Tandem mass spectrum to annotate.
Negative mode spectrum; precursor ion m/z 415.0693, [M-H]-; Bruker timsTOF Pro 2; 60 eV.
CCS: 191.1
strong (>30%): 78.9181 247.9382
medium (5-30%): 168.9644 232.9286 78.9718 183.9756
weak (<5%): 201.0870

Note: [M-H]- assumed; M = 415.0693 + 1.0073 = 416.0766 Da.
The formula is C17H25BrN2O3S (-0.8 ppm, RDBE 6).
Main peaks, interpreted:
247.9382 C7H7BrNO2S-, loss of C10H17NO
232.9286 C7H6BrO2S-, loss of C10H18N2O
168.9644 C7H6Br-, loss of C10H18N2O3S
78.9718 HNO2S-, loss of C17H23BrNO
78.9181 Br-, loss of C17H24N2O3S; bromide
Cleaved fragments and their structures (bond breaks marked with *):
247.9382 *NS(=O)(=O)c1ccc(Br)cc1C
232.9286 *S(=O)(=O)c1ccc(Br)cc1C
168.9644 *c1ccc(Br)cc1C
78.9718 *NS(*)(=O)=O
Hence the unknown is Cc1cc(Br)ccc1S(=O)(=O)NC(C)(C)C(=O)NCC1CCCC1, corresponding to C17H25BrN2O3S.
